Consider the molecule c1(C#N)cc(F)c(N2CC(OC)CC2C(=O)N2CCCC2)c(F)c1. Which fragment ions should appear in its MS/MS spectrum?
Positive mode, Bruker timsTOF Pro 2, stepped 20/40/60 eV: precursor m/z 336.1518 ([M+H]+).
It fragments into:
152.032 / 0.03 (C8H4F2N+)
158.041 / 0.07
165.028 / 0.08 (C8H3F2N2+)
178.048 / 0.03 (C10H6F2N+)
185.052 / 0.05
205.058 / 1.00 (C11H7F2N2+)
237.085 / 0.68 (C12H11F2N2O+)
336.153 / 0.12 (C17H20F2N3O2+)
